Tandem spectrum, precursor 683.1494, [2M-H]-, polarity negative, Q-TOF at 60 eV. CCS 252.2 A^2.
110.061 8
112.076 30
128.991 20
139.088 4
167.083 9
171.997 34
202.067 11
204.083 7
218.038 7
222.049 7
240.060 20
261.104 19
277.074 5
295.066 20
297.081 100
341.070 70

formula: C15H16ClFN2O4
smiles: CNC(=O)C1CCC(C(=O)O)N(C(=O)c2ccc(F)c(Cl)c2)C1
